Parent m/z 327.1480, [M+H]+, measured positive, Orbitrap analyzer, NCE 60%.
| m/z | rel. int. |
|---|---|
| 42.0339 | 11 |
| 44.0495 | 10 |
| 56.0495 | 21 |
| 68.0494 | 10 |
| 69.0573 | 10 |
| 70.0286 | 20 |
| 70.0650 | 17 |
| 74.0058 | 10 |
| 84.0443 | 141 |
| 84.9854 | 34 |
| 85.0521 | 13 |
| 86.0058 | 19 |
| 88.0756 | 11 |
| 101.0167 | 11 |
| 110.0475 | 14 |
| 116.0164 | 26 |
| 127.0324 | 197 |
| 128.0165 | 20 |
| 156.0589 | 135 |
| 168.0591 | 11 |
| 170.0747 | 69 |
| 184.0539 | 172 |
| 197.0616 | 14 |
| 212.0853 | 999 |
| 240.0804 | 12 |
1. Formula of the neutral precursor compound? C14H22N4O3S
2. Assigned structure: CC(C)c1nnc(N2CCOC(C(=O)N3CCOCC3)C2)s1
3. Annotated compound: 2-(morpholine-4-carbonyl)-4-[5-(propan-2-yl)-1,3,4-thiadiazol-2-yl]morpholine
